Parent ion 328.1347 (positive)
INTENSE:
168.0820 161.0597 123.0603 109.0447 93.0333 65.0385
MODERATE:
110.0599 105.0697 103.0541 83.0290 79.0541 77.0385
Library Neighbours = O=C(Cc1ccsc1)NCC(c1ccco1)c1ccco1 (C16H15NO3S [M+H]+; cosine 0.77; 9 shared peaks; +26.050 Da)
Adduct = [M+H]+
Candidate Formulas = C19H18FNO3 (+1.1 ppm), C11H19F6NO3 (+1.6 ppm), C9H16F3N7O3 (+2.3 ppm), C15H17N7S (+2.5 ppm); 24 CHNOPSFCl formulas within 5 ppm
Formula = C19H18FNO3
Fragments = 168.0820 C9H11FNO+, 161.0597 C10H9O2+, 123.0603 C8H8F+, 110.0599 C6H8NO+, 109.0447 C7H6F+, 105.0697 C8H9+, 93.0333 C6H5O+, 65.0385 C5H5+
Smiles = O=C(CCc1ccccc1F)NCC(c1ccco1)c1ccco1
Instrument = Orbitrap ID-X, MSn scans merged into one pseudo-MS2
Collision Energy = merged NCE 15/20/40/60
